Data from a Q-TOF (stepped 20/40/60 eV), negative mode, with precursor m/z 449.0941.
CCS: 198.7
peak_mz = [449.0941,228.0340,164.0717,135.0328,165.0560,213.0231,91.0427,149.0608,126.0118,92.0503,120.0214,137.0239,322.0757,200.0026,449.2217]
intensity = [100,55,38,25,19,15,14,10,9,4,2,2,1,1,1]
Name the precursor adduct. [M-H]-. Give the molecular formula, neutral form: C21H23ClN2O5S. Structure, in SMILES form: CCOC(=O)c1ccc(S(=O)(=O)N2CCC(C(=O)Nc3ccc(Cl)cc3)CC2)cc1. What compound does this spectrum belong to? ethyl 4-({4-[(4-chlorophenyl)carbamoyl]piperidin-1-yl}sulfonyl)benzoate.
